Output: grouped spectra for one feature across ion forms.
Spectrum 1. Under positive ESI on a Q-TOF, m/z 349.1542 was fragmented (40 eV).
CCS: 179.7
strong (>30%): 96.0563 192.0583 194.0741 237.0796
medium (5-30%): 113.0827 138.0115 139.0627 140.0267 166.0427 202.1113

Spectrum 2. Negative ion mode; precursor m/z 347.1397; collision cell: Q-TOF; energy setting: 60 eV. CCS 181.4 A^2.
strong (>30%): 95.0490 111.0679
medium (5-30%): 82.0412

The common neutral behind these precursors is 348.1469 from 349.1542 as [M+H]+, 348.1470 from 347.1397 as [M-H]-.
formula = C16H21ClN6O
fragments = from the [M-H]- precursor, 111.0679 C4H7N4-, 95.0490 C6H7O-, 82.0412 C3H4N3-
smiles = c1ccc(Cl)c(N2CCC(CNC(=O)NCc3nc(C)n[nH]3)C2)c1
